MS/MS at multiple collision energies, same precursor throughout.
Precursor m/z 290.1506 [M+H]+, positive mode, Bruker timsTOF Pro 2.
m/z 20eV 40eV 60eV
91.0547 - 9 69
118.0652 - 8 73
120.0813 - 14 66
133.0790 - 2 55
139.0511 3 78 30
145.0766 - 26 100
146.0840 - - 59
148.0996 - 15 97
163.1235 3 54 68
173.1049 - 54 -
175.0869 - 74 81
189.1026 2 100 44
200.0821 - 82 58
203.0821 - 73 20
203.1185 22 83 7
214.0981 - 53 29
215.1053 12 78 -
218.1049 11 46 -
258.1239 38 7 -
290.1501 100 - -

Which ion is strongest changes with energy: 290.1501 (C15H20N3O3+) at the low end, 145.0766 (C9H9N2+) at the high end.
Interpreted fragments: 258.1239 C14H16N3O2+, 218.1049 C12H14N2O2+, 214.0981 C12H12N3O+, 203.1185 C12H15N2O+, 203.0821 C11H11N2O2+, 189.1026 C11H13N2O+, 175.0869 C10H11N2O+, 163.1235 C10H15N2+
Molecular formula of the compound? C15H19N3O3
Give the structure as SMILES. COc1cc(C(=O)N(C)c2ccc(C)c(N(C)C)c2)on1
